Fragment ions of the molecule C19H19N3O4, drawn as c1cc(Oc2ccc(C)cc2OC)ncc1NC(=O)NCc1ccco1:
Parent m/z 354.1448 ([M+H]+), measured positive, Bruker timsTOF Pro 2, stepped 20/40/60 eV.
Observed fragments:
No.	m/e	I(rel)
1	257.0926	100
2	354.1454	69
3	122.0736	31
4	225.0668	27
5	91.0555	7
6	121.0657	6
7	242.0692	4
8	92.0630	4
Ion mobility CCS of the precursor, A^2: 191.8
